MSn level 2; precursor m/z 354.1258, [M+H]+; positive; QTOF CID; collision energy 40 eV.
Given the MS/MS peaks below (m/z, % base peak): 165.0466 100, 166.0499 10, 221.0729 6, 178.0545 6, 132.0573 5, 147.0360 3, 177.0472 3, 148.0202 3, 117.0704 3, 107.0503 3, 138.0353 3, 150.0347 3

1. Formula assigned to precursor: C19H17FN3O3+
2. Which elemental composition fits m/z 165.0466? C8H6FN2O+
3. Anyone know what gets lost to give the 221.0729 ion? C8H7NO
4. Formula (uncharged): C19H16FN3O3
5. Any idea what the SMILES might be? N#CCc1ccc(OCC(O)Cn2cnc3cc(F)ccc3c2=O)cc1
6. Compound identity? 2-{4-[3-(7-fluoro-4-oxo-3,4-dihydroquinazolin-3-yl)-2-hydroxypropoxy]phenyl}acetonitrile
